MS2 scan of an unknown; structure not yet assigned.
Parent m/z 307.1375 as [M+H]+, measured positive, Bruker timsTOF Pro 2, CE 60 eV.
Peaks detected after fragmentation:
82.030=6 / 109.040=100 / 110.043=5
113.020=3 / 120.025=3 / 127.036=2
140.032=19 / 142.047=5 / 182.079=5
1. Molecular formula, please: C15H16F2N4O
2. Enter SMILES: Cc1[nH]ncc1C(=O)NC1CCN(c2ccc(F)cc2F)C1
